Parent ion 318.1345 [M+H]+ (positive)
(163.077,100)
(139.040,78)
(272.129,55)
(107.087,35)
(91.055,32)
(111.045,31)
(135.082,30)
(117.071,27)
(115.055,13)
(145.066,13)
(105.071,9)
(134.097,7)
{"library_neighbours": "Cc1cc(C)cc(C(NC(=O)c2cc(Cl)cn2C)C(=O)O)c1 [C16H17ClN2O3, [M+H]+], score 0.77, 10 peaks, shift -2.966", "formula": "C17H19NO5", "fragments": "272.129 C16H18NO3+; 163.077 C10H11O2+; 139.040 C7H7O3+", "groups": "carboxylic acid; amide; methoxy; benzene ring; furan", "smiles": "COCc1ccc(C(=O)NC(C(=O)O)c2cccc(C)c2C)o1", "instrument": "Bruker timsTOF Pro 2", "collision_energy": "stepped 20/40/60 eV", "ccs": "258.5"}
